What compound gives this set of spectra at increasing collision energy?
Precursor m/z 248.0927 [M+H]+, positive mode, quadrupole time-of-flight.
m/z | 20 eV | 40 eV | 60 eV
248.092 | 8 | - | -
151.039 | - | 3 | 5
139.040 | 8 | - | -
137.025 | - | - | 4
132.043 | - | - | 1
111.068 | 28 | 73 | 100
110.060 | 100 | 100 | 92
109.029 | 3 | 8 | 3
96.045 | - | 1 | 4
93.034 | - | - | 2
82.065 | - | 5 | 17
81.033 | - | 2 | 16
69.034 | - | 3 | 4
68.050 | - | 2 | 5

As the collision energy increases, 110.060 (C6H8NO+) gives way to 111.068 (C6H9NO+) as the dominant ion.
Top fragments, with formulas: 111.068 C6H9NO+; 110.060 C6H8NO+; 82.065 C5H8N+; 81.033 C5H5O+. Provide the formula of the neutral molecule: C13H13NO4. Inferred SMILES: Cc1nc(COc2ccc3c(c2)OCO3)oc1C.
